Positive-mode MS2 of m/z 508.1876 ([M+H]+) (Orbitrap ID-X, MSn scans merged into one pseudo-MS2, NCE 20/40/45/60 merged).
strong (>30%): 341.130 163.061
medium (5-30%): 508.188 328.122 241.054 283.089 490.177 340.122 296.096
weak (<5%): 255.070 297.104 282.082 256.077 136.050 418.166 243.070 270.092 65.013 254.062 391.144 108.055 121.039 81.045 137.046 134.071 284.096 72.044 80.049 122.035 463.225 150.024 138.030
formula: C23H25N9O3S
smiles: CNc1ccc(-c2nc(N3CCOCC3)c3sc(CN(C)c4ncc(C(=O)NO)cn4)cc3n2)cn1
